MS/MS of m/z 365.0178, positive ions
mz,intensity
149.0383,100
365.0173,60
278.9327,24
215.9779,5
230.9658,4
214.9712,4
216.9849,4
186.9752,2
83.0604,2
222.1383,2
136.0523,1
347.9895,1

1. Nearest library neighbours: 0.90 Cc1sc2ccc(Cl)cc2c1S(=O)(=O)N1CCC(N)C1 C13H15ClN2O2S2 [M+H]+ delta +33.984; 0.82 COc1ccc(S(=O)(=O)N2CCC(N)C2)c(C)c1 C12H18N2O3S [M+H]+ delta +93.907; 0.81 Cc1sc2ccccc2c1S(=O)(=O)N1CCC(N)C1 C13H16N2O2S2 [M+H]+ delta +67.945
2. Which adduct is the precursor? [M+H]+
3. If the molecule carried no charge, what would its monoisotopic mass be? 364.0092
4. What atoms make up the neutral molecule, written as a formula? C12H17BrN2O4S
5. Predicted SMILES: C1(N)CCN(S(=O)(=O)c2cc(Br)c(OC)cc2OC)C1
6. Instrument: Bruker timsTOF Pro 2
7. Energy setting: 20 eV
8. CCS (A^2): 177.5
